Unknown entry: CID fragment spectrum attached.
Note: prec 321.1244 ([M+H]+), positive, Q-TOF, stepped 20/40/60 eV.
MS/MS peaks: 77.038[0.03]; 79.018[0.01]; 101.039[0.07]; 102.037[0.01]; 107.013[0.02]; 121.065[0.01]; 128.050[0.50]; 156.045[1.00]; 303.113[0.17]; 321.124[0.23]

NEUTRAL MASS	320.1161
PRECURSOR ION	C19H17N2O3+
FRAGMENTS	303.113 C19H15N2O2+; 156.045 C10H6NO+; 128.050 C9H6N+; 101.039 C8H5+
NEUTRAL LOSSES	H2O (water) to 303.113
DIAGNOSTIC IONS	77.038 = phenyl
FORMULA	C19H16N2O3
RDBE	13
GROUPS	amide; benzene ring; pyridine
SMILES	O=C(Nc1ccc2c(c1)OCCCO2)c1cccc2cccnc12
